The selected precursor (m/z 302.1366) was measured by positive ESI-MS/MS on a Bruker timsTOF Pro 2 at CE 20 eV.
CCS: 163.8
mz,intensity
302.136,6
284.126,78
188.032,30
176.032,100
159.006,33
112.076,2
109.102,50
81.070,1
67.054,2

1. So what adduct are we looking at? [M+H]+
2. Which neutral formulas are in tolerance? C10H24FN3O2S2 (-0.2 ppm), C15H18F3NO2 (+1.2 ppm), C18H20FNS (-2.4 ppm), C12H19N3O6 (+6.4 ppm), C21H16FN (+8.8 ppm); 33 CHNOPSFCl formulas within 10 ppm
3. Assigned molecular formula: C15H18F3NO2
4. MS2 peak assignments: 284.126 C15H17F3NO+, 188.032 C8H5F3NO+, 176.032 C7H5F3NO+, 159.006 C7H2F3O+, 109.102 C8H13+
5. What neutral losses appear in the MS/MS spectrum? H2O (water) to 284.126
6. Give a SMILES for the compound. CC1(CNC(=O)c2c(F)cc(F)cc2F)CCCCC1O
